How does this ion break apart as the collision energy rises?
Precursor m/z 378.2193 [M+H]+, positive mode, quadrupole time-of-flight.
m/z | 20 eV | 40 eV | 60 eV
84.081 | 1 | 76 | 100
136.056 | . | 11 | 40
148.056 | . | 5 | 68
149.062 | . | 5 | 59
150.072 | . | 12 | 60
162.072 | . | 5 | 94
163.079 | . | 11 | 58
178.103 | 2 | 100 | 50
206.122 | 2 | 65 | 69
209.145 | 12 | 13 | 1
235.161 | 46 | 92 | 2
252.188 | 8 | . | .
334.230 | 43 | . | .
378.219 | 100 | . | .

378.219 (C20H29FN3O3+) dominates at low energy and 84.081 (C5H10N+) at high energy.
Peak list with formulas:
334.230 C19H29FN3O+, 235.161 C14H20FN2+, 209.145 C12H18FN2+, 206.122 C12H15FN2+, 178.103 C11H13FN+, 163.079 C10H10FN+, 162.072 C10H9FN+, 150.072 C9H9FN+
Formula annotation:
C20H28FN3O3
Enter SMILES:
CCN1CCN(c2ccc(F)cc2C(C)NC(=O)C2(C(=O)O)CCC2)CC1
